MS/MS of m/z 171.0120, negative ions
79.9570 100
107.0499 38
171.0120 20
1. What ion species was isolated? [M-H]-
2. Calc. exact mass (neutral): 172.0194
3. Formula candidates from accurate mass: C5H10F2S2 (+0.5 ppm), C7H8O3S (-0.8 ppm), C5H2F2N4O (-2.3 ppm)
4. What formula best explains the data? C7H8O3S
5. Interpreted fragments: 79.9570 O3S-
6. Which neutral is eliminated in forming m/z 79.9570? C7H7
7. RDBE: 4
8. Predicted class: Benzenesulfonic acids and derivatives
9. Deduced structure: Cc1ccc(S(=O)(=O)O)cc1
10. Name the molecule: P-toluenesulfonic acid
11. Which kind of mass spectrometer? Orbitrap ID-X
12. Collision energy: 45% (normalized)
